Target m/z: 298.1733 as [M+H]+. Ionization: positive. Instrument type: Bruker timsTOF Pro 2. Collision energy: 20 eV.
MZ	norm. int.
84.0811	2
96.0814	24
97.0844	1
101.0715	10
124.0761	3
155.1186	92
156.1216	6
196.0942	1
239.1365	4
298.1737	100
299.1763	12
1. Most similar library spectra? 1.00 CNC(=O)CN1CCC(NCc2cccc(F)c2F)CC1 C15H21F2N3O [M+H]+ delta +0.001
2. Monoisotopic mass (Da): 297.1653
3. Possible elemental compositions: C10H19N9O2 (-0.5 ppm), C15H21F2N3O (+2.5 ppm), C15H24FN3S (-5.0 ppm), C12H28ClN3OS (+6.3 ppm); 18 CHNOPSFCl formulas within 10 ppm
4. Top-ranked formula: C15H21F2N3O
5. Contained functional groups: amide; secondary amine; tertiary amine; benzene ring; piperidine; aryl fluoride
6. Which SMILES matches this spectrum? CNC(=O)CN1CCC(NCc2c(F)cccc2F)CC1
